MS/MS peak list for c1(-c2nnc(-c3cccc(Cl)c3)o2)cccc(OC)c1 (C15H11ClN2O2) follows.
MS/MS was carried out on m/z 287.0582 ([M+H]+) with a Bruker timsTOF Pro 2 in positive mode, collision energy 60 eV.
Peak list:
63.023=4 C5H3+
64.031=2 C5H4+
74.015=4 C6H2+
75.023=12 C6H3+
77.039=100 C6H5+
79.054=7 C6H7+
92.026=74
107.049=41 C7H7O+
111.000=40 C6H4Cl+
135.044=9
138.995=6
CCS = 166.0
